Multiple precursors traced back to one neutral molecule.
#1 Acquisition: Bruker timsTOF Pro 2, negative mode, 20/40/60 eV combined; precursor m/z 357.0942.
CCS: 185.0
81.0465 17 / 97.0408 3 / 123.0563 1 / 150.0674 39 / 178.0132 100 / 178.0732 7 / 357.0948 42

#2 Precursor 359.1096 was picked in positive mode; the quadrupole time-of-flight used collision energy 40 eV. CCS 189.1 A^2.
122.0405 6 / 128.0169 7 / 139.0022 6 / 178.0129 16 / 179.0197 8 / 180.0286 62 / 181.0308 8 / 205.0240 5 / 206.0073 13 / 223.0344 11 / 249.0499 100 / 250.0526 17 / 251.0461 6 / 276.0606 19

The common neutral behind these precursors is 358.1015 from 357.0942 as [M-H]-, 358.1023 from 359.1096 as [M+H]+.
Best-fit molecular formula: C16H15FN6OS
Exercise: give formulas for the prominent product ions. from the [M+H]+ precursor, 249.0499 C12H10FN2OS+; 223.0344 C10H8FN2OS+; 206.0073 C10H5FNOS+; 180.0286 C9H7FNS+; 178.0129 C9H5FNS+
Assigned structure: CC(NC(=O)c1cnc(-c2ccccc2F)s1)c1nnnn1C1CC1
